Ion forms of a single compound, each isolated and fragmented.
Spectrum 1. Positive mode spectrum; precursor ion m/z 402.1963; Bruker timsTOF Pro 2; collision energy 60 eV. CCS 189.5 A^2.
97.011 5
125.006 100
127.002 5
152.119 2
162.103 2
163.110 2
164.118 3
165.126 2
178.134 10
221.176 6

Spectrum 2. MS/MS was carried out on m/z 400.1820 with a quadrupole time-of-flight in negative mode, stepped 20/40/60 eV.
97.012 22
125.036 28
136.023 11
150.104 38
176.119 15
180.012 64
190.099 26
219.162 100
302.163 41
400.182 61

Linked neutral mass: 401.1890 from 402.1963 as [M+H]+; 401.1893 from 400.1820 as [M-H]-
formula	C20H27N5O2S
fragments	from the [M+H]+ precursor, 221.176 C12H21N4+, 178.134 C10H16N3+, 164.118 C9H14N3+, 125.006 C6H5OS+, 97.011 C5H5S+
smiles	Cc1cc(N2CCN(C(=O)CNC(=O)c3ccc(C)s3)CC2)nc(C(C)C)n1
